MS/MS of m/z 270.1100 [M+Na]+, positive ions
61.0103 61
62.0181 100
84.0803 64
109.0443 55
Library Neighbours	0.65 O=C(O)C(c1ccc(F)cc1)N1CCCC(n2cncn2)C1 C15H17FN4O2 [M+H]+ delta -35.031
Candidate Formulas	C14H17NO3 (-0.3 ppm), C7H17N7OS (-3.0 ppm), C9H18ClN5O (+3.2 ppm), C8H18N5O2P (+3.9 ppm); 6 CHNOPSFCl formulas within 5 ppm
Formula	C14H17NO3
Precursor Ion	C14H17NNaO3+
Fragments	84.0803 C5H10N+
Name	1-(3-METHYLBENZOYL)PIPERIDINE-2-CARBOXYLIC ACID
Smiles	Cc1cccc(C(=O)N2CCCCC2C(=O)O)c1
Instrument	Orbitrap ID-X
Collision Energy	NCE 60
